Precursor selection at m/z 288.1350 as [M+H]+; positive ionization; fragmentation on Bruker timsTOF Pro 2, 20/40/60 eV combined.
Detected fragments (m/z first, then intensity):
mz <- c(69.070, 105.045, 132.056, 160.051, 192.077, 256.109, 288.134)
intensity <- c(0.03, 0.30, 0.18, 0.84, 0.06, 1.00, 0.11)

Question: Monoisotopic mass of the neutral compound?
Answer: 287.1270
Question: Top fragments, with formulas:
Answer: 256.109 C14H14N3O2+, 160.051 C8H6N3O+, 132.056 C7H6N3+
Question: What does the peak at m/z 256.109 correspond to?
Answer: C14H14N3O2+
Question: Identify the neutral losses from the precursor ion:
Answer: CH4O (methanol) to 256.109
Question: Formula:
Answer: C15H17N3O3
Question: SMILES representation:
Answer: c1(NC(=O)C2CC(C)C2)nc2c(C(=O)OC)cccc2[nH]1
